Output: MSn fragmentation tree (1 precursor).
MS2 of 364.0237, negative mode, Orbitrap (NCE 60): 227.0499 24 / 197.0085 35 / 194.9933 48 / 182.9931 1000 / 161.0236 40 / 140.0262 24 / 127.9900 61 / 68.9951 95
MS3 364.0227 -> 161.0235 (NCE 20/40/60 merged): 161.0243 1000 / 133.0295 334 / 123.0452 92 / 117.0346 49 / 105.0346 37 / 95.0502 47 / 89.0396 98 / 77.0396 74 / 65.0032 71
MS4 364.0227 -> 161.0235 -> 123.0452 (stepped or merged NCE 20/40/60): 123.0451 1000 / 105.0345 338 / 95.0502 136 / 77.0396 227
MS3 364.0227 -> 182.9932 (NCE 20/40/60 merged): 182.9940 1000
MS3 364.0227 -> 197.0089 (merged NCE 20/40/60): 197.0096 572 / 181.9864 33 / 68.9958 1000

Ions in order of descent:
C14H11Cl2F3N3O- -(C9H8ClNO)-> C5H3ClF3N2-
C14H11Cl2F3N3O- -(C8H6ClNO)-> C6H5ClF3N2-
- Identify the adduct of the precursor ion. [M-H]-
- Which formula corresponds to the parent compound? C14H12Cl2F3N3O
- 2D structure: Cc1cccc(NC(=O)Cn2nc(C(F)(F)F)c(Cl)c2C)c1Cl
